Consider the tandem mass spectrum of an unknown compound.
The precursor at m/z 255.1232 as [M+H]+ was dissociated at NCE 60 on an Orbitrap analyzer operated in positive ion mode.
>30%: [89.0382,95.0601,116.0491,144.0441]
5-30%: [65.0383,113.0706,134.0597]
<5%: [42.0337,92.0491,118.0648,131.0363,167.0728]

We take [M+H]+, so the intact neutral weighs 255.1232 - 1.0073 = 254.1159 Da.
Q: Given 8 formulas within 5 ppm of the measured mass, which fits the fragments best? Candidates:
C9H14F4N4 +1.8 ppm, 29%
C7H11FN10 +2.8 ppm, 64%
C14H14N4O -3.3 ppm, 100%
C6H16ClFN8 -4.4 ppm, 63%
With C14H14N4O, the peak at m/z 144.0441 becomes C9H6NO+; with C7H11FN10 it stays unassigned.
Assigned: C14H14N4O; ppm error -3.3; rings + double bonds 10.
Explained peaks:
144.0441 C9H6NO+, loss of C5H9N3
118.0648 C8H8N+, loss of C6H7N3O
116.0491 C8H6N+, loss of C6H9N3O
95.0601 C5H7N2+, loss of C9H8N2O
42.0337 C2H4N+, loss of C12H11N3O
These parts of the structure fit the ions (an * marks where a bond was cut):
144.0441 *C(=O)c1cc2ccccc2[nH]1
118.0648 *c1cc2ccccc2[nH]1
116.0491 *c1cc2ccccc2[nH]1
95.0601 *Cc1cc(C)[nH]n1
Note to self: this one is Cc1cc(CNC(=O)c2cc3ccccc3[nH]2)n[nH]1, C14H14N4O.
